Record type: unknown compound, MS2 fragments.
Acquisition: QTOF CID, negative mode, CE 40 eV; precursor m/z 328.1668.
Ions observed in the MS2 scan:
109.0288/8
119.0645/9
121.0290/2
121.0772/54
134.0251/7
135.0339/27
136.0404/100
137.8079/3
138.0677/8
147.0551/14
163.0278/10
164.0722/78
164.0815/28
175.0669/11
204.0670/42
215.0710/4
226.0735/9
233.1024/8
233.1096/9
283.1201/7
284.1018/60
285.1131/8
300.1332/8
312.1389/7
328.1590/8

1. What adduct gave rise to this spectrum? [M-H]-
2. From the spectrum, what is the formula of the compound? C18H23N3O3
3. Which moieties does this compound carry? amide, methoxy, benzene ring, imidazole
4. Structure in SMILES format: c1cnc2n1CCC(C(=O)NCc1ccc(OC)c(OCC)c1)C2
5. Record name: N-[(3-ethoxy-4-methoxyphenyl)methyl]-5H,6H,7H,8H-imidazo[1,2-a]pyridine-7-carboxamide
